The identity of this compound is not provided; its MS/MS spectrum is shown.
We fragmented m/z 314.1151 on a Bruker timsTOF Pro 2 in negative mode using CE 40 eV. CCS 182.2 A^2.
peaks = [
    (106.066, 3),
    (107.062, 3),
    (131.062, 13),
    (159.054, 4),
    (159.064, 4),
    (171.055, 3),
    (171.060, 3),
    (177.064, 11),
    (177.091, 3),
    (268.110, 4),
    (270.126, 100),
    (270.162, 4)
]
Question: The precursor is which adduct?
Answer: [M-H]-
Question: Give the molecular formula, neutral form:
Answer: C16H17N3O4
Question: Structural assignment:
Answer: Cc1ccn2c(=O)c(C(=O)N3CCCCC3C(=O)O)cnc2c1
